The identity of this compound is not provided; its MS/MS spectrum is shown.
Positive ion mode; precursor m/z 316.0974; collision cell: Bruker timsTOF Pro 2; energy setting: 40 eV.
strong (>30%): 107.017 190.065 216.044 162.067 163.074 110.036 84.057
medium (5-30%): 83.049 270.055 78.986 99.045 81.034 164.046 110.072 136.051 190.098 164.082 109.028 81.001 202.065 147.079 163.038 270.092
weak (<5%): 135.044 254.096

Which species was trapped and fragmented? [M+H]+
So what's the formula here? C12H17N3O5S
Proposed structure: CS(=O)(=O)CCn1ccc(NC(=O)C2(C(=O)O)CCC2)n1
